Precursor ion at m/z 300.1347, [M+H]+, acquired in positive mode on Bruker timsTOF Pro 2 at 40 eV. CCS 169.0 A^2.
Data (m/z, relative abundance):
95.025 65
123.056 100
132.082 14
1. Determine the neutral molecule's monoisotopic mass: 299.1270
2. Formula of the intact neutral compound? C16H17N3O3
3. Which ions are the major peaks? 132.082 C9H10N+; 123.056 C6H7N2O+; 95.025 C4H3N2O+
4. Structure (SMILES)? c1(C(=O)N2CCc3ccccc3C2C(=O)O)cnn(CC)c1
5. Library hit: 2-(1-ethyl-1H-pyrazole-4-carbonyl)-1,2,3,4-tetrahydroisoquinoline-1-carboxylic acid
